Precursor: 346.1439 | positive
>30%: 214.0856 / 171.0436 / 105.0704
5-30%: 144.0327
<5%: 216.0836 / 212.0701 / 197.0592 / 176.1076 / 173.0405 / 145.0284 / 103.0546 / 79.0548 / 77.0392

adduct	[M+H]+
formula	C17H20ClN5O
groups	amide; benzene ring; piperazine; pyrimidine; aryl chloride
smiles	Cc1ccccc1CC(=O)N1CCN(c2ncnc(N)c2Cl)CC1
instrument	Bruker timsTOF Pro 2
collision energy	40 eV
ccs	167.6
